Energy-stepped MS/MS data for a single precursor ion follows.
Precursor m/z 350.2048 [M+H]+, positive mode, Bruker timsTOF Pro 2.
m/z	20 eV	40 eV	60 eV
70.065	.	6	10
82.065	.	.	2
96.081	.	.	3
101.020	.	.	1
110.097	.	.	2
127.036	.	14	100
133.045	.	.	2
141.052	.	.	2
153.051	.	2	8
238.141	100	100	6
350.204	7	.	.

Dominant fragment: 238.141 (C14H18F2N+) at low energy, 127.036 (C7H5F2+) at high energy.
- What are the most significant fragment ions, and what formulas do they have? 238.141 C14H18F2N+; 127.036 C7H5F2+; 70.065 C4H8N+
- Candidate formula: C19H25F2N3O
- Inferred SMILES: c1cc(CCC2CCN(Cc3nnc(C(C)C)o3)CC2)c(F)cc1F
- Identify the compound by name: 4-[2-(2,4-difluorophenyl)ethyl]-1-{[5-(propan-2-yl)-1,3,4-oxadiazol-2-yl]methyl}piperidine
